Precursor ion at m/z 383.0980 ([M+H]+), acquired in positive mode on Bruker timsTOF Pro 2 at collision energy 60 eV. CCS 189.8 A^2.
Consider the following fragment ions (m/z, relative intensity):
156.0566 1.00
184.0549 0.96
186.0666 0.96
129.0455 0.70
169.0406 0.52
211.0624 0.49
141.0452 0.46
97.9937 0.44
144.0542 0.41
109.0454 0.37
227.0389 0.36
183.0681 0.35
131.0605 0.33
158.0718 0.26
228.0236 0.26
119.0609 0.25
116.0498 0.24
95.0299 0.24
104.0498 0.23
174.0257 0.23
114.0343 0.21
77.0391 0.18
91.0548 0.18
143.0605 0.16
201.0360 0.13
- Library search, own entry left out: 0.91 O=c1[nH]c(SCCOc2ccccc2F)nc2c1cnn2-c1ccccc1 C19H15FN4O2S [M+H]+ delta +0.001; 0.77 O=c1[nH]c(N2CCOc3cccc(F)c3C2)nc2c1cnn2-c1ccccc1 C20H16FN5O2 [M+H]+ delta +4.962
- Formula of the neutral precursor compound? C19H15FN4O2S
- Best-matching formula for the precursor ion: C19H16FN4O2S+
- Characteristic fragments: 109.0454 = fluorobenzyl, 77.0391 = phenyl
- 2D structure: O=c1[nH]c(SCCOc2ccc(F)cc2)nc2c1cnn2-c1ccccc1
